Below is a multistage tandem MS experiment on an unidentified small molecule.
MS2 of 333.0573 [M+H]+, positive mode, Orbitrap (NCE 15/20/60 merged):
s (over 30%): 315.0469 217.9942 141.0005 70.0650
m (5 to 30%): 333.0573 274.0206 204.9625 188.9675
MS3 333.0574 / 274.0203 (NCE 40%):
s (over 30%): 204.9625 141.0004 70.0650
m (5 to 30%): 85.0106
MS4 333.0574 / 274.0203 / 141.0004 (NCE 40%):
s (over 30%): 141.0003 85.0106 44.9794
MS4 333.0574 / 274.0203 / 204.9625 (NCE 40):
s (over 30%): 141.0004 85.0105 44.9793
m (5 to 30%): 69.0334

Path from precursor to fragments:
C12H17N2O5S2+, minus C2H5NO gives C10H12NO4S2+, minus C4H7NO2S gives C6H5O2S+
C12H17N2O5S2+, minus C2H5NO gives C10H12NO4S2+, minus C4H7N gives C6H5O4S2+
FORMULA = C12H16N2O5S2
SMILES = CNC(=O)C1CCCN1S(=O)(=O)c1c(C)csc1C(=O)O
